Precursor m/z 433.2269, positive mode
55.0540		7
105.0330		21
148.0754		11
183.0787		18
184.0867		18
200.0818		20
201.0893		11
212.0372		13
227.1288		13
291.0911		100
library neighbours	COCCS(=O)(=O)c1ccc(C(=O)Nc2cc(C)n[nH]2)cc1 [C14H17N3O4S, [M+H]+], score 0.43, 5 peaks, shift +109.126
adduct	[M+H]+
neutral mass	432.2195
candidate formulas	C13H34FN8O3PS (0.0 ppm), C21H40Cl2F2S (+0.1 ppm), C22H32N4O3S (+0.3 ppm), C18H37FO8S (+0.7 ppm); 61 CHNOPSFCl formulas within 5 ppm
formula	C22H32N4O3S
precursor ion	C22H33N4O3S+
diagnostic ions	105.0330 = benzoyl
smiles	CCN(C1CCCCC1)S(=O)(=O)c1ccc(C(=O)Nc2cc(C)nn2C(C)C)cc1
instrument	Orbitrap ID-X
collision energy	NCE 60
